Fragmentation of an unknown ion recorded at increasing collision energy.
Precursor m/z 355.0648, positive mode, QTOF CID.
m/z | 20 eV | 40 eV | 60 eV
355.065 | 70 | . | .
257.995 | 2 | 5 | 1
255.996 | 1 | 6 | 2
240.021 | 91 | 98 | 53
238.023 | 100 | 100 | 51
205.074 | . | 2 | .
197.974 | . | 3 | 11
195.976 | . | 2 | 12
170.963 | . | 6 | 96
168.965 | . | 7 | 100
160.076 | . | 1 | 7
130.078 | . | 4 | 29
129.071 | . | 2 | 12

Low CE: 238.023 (C11H13BrN+) most intense. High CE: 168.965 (C7H6Br+) most intense.
Ionized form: [M+H]+. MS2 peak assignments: 238.023 C11H13BrN+; 195.976 C8H7BrN+; 168.965 C7H6Br+. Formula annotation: C15H19BrN2O3. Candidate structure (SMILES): CN(CC(=O)O)C(=O)C(c1cccc(Br)c1)N1CCCC1. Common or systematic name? 2-[2-(3-bromophenyl)-N-methyl-2-(pyrrolidin-1-yl)acetamido]acetic acid.
